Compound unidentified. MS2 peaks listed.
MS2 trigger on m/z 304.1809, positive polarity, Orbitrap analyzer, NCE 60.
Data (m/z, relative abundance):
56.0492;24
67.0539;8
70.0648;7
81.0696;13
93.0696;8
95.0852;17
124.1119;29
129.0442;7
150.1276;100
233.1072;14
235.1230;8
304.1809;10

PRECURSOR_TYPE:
[M+H]+
Which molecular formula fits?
C17H22FN3O
Write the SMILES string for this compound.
O=C(Nc1ccccc1F)N1CC(N2CC3CCCC3C2)C1
